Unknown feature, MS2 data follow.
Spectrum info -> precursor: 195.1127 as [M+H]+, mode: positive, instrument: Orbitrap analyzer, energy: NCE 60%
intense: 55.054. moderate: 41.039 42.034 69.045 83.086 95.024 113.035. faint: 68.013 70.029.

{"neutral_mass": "194.1055", "precursor_ion": "C10H15N2O2+", "fragments": "113.035 C4H5N2O2+; 95.024 C4H3N2O+; 83.086 C6H11+; 69.045 C3H5N2+; 55.054 C4H7+", "formula": "C10H14N2O2", "rdbe": "5", "groups": "carboxylic acid; pyrazole", "name": "1-cyclohexyl-1H-pyrazole-4-carboxylic acid", "smiles": "O=C(O)c1cnn(C2CCCCC2)c1"}
